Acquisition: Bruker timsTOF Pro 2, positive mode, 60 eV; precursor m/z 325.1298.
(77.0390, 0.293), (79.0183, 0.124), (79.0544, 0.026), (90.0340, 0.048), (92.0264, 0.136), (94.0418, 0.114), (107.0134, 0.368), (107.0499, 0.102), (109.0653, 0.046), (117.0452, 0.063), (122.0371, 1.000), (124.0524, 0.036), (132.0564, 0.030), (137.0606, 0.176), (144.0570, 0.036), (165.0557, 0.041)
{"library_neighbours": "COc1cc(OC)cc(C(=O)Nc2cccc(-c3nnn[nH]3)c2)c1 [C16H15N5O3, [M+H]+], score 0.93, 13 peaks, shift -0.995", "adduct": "[M+H]+", "formula": "C17H16N4O3", "fragments": "137.0606 C8H9O2+, 107.0499 C7H7O+, 77.0390 C6H5+", "groups": "amide; methoxy; benzene ring", "smiles": "COc1cc(OC)cc(C(=O)Nc2cccc(-c3nnc[nH]3)c2)c1", "name": "3,5-dimethoxy-N-[3-(4H-1,2,4-triazol-3-yl)phenyl]benzamide"}
